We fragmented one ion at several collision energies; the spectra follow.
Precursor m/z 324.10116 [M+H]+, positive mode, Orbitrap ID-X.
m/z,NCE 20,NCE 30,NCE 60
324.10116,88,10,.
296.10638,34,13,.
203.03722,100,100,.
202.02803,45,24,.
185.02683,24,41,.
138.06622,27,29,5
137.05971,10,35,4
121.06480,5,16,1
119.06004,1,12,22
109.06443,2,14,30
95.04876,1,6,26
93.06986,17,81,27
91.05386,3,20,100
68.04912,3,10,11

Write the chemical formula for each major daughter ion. 296.10638 C13H18N3O3S+, 202.02803 C6H8N3O3S+, 185.02683 C8H9O3S+, 138.06622 C6H8N3O+, 121.06480 C8H9O+, 109.06443 C7H9O+, 93.06986 C7H9+, 91.05386 C7H7+. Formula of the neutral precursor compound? C14H17N3O4S. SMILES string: COc1ccc(C)cc1S(=O)(=O)N1CCC(c2ncon2)C1.
